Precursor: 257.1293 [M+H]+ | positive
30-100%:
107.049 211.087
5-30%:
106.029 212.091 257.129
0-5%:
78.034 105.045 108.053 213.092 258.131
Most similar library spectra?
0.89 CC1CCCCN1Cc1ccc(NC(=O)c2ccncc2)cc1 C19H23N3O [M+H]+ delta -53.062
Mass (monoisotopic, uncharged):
256.1212
Formulas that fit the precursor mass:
C10H19F3N2S (-0.3 ppm), C7H18ClFN6O (+2.2 ppm), C15H16N2O2 (+3.3 ppm), C14H21ClO2 (-3.8 ppm); 19 CHNOPSFCl formulas within 10 ppm
Write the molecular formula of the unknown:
C15H16N2O2
Identity:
N-[4-(ethoxymethyl)phenyl]pyridine-4-carboxamide
Any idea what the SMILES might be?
CCOCc1ccc(NC(=O)c2ccncc2)cc1
MS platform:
Bruker timsTOF Pro 2
Collision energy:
20 eV
CCS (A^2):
169.7
